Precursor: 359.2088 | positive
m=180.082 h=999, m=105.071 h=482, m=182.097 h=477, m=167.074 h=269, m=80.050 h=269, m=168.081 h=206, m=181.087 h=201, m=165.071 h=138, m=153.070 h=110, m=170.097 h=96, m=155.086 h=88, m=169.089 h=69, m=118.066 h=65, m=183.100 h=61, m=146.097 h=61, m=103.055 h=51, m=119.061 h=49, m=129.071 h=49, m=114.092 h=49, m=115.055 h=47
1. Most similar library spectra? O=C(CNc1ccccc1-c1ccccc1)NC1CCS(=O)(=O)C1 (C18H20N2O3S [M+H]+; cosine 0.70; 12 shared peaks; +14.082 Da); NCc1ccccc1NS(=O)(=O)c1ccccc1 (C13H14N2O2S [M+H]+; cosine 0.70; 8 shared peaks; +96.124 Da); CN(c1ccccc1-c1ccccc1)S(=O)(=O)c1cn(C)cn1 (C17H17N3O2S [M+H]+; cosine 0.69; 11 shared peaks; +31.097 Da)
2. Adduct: [M+H]+
3. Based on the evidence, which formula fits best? C19H26N4O3
4. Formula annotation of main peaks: 146.097 C10H12N+, 118.066 C8H8N+, 105.071 C8H9+, 103.055 C8H7+, 80.050 C5H6N+
5. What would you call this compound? 2-[(4R)-2-(1H-imidazol-2-yl)-4-methoxypyrrolidin-1-yl]-N-{[2-(methoxymethyl)phenyl]methyl}acetamide
6. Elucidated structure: COCc1ccccc1CNC(=O)CN1CC(OC)CC1c1ncc[nH]1
7. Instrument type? Bruker timsTOF Pro 2
8. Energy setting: 60 eV
9. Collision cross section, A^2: 188.1
